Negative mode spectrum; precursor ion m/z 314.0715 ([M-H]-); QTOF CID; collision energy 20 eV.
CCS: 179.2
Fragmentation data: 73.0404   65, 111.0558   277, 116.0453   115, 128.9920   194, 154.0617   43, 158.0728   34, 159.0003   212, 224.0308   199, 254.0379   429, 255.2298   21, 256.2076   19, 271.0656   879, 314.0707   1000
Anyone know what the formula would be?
C13H15ClFN3O3
Putative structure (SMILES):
NC(=O)NC(=O)CNC1CCOC1c1ccc(Cl)c(F)c1
